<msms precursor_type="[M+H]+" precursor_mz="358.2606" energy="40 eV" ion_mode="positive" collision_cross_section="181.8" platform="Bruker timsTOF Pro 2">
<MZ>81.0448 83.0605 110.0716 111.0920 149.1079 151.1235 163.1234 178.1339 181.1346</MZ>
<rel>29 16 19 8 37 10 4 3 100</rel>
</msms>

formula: C20H31N5O
smiles: Cc1nn(C)c(C)c1C1OCCC1CNCc1ccnn1C1CCCC1
name: [(1-cyclopentyl-1H-pyrazol-5-yl)methyl]({[(2S,3R)-2-(1,3,5-trimethyl-1H-pyrazol-4-yl)oxolan-3-yl]methyl})amine
